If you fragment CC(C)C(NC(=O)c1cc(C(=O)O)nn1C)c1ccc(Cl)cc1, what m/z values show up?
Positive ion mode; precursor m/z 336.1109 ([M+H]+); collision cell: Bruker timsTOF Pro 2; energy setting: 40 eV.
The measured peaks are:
LARGE, over 30%: [109.0399 [C5H5N2O+] 152.0460 [C6H6N3O2+]]
MEDIUM, 5 to 30%: [125.0158 [C7H6Cl+] 318.1016 [C16H17ClN3O2+]]
SMALL, up to 5%: [167.0629 [C10H12Cl+]]
CCS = 188.1
